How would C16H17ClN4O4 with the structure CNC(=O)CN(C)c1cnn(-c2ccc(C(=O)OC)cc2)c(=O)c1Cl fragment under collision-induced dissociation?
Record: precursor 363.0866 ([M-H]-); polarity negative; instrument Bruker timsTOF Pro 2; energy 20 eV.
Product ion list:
idx	质荷比	相对强度
1	155.0014	3
2	159.0335	50
3	186.0445	45
4	208.0170	32
5	244.0592	3
6	300.0991	22
7	336.0769	100
CCS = 183.8
